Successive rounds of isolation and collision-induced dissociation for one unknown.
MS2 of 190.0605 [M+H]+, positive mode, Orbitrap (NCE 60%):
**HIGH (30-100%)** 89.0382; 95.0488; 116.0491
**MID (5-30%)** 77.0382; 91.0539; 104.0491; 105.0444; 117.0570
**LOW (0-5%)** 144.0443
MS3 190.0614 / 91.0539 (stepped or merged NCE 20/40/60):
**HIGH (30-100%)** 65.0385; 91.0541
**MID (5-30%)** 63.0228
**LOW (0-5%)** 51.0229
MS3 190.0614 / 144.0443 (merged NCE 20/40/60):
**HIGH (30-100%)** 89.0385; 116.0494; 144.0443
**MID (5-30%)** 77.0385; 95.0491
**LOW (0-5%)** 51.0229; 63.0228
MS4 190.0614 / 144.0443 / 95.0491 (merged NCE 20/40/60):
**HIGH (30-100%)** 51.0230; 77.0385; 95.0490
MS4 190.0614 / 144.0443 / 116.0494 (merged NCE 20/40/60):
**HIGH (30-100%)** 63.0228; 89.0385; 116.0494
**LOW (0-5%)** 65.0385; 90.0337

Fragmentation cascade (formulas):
C9H8N3O2+, minus H2N2O gives C9H6NO+, minus CO gives C8H6N+
{"formula": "C9H7N3O2", "smiles": "O=C(O)c1cn(-c2ccccc2)nn1"}
